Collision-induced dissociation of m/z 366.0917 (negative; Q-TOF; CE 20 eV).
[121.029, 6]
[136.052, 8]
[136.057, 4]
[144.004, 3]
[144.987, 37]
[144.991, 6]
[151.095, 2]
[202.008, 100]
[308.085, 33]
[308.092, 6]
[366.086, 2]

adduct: [M-H]-
neutral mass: 367.0987
formula: C18H19ClFNO4
smiles: COc1ccc(CCNC(=O)COc2ccc(F)c(Cl)c2)cc1OC
